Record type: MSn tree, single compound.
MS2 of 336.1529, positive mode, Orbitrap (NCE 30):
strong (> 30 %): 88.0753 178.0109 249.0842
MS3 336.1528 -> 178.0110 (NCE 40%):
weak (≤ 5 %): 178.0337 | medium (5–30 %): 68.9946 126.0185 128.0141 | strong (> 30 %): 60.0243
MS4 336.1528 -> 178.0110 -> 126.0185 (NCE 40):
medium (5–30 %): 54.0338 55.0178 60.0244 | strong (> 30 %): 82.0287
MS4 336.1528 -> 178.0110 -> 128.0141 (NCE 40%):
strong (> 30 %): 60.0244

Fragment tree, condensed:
C14H21F3N3O3+ -(C8H18N2O)-> C6H3F3NO2+ -(CF2)-> C5H3FNO2+
How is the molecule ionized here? [M+H]+. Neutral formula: C14H20F3N3O3. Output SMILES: Cc1noc(C(F)(F)F)c1C(=O)NCC(C)(C)N1CCOCC1. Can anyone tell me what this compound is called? 3-methyl-N-[2-methyl-2-(morpholin-4-yl)propyl]-5-(trifluoromethyl)-1,2-oxazole-4-carboxamide.
